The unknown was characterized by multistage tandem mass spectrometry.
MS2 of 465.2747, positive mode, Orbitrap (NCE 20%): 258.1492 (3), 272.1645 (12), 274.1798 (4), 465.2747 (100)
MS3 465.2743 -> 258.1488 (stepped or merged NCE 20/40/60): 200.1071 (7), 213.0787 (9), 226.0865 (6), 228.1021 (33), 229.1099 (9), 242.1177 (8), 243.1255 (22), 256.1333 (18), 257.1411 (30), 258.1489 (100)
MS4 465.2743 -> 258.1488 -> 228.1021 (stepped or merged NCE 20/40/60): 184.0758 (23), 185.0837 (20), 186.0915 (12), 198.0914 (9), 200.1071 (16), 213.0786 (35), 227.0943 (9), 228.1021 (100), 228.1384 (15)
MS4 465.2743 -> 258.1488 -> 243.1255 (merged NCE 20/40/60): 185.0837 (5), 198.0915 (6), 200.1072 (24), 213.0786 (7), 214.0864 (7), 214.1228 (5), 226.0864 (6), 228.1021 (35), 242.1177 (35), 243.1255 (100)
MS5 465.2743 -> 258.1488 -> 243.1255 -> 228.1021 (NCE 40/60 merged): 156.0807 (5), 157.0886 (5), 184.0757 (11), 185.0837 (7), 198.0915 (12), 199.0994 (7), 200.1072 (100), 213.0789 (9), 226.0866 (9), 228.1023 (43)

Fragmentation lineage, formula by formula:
C28H37N2O4+ -(C12H17NO2)-> C16H20NO2+ -(C2H6)-> C14H14NO2+
C28H37N2O4+ -(C12H17NO2)-> C16H20NO2+ -(CH3)-> C15H17NO2+ -(CH3)-> C14H14NO2+
- By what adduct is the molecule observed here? [M+H]+
- MolecularFormula: C28H36N2O4
- Proper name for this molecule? Psychotrine
- Any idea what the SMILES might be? CCC1CN2CCc3cc(OC)c(OC)cc3C2CC1CC1=NCCc2cc(O)c(OC)cc21
- Reported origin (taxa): Alangium salviifolium, Alangium lamarckii and others
